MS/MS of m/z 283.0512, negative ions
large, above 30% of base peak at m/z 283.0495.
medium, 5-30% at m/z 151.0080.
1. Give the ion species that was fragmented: [M-H]-
2. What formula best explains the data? C10H12N4O4S
3. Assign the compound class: Nucleosides, nucleotides, and analogues > Purine nucleosides
4. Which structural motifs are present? alcohol, imidazole, pyrimidine
5. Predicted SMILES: C1(n2cnc3c(=S)nc[nH]c32)OC(CO)C(O)C1O
6. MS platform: Orbitrap ID-X
7. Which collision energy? 20% (normalized)
